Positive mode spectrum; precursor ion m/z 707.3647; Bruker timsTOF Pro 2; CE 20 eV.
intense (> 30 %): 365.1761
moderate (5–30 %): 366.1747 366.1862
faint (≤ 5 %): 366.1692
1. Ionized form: [2M+Na]+
2. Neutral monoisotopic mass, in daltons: 342.1867
3. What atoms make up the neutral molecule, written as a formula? C16H24F2N4O2
